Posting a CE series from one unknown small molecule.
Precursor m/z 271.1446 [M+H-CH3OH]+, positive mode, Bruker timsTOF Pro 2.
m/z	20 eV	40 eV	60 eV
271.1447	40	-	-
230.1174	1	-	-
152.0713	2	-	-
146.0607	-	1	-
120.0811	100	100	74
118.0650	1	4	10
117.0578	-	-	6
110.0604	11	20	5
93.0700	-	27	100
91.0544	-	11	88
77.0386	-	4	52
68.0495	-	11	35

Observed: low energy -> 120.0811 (C8H10N+) base peak; high energy -> 93.0700 (C7H9+) base peak.
{"fragments": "120.0811 C8H10N+, 118.0650 C8H8N+, 110.0604 C6H8NO+, 93.0700 C7H9+, 91.0544 C7H7+, 77.0386 C6H5+, 68.0495 C4H6N+", "formula": "C17H22N2O3", "smiles": "COCc1ccccc1CNC(=O)CCc1c(C)noc1C"}
